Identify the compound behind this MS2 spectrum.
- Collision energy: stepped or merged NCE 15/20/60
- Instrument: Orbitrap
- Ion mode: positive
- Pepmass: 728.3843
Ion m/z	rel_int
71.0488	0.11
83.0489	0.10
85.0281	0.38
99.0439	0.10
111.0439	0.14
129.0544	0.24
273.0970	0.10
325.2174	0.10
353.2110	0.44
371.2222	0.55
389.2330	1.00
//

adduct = [M+NH4]+
neutral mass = 710.3514
precursor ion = C36H58NO14+
fragments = 389.2330 C23H33O5+, 371.2222 C23H31O4+, 353.2110 C23H29O3+, 129.0544 C6H9O3+, 111.0439 C6H7O2+, 85.0281 C4H5O2+, 83.0489 C5H7O+, 71.0488 C4H7O+
formula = C36H54O14
rdbe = 10
class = Lipids and lipid-like molecules > Steroids and steroid derivatives > Steroid lactones
np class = Terpenoids / Steroids / Cardenolides
groups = lactone, aldehyde, alcohol, methoxy, glycoside, steroid-type tetracycle
smiles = C1(OC2C(C)OC(OC3CCC4(C=O)C(CCC5C4CCC4(C)C(C6=CC(=O)OC6)CCC54O)C3)C(O)C2OC)OC(CO)C(O)C(O)C1O
name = Boivinide A
main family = Apocynaceae
